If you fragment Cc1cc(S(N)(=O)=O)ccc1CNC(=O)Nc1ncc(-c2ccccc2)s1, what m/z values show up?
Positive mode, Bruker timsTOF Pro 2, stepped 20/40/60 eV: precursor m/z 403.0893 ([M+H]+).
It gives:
Strong (>30%): 177.0493 [C9H9N2S+]; 403.0905 [C18H19N4O3S2+] | Medium (5-30%): 91.0554 [C7H7+]; 120.0819 [C8H10N+]; 135.0273; 150.0383; 184.0437 [C8H10NO2S+]; 203.0283 [C10H7N2OS+]; 360.0848 [C17H18N3O2S2+] | Weak (<5%): 121.0680
Collision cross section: 194.2
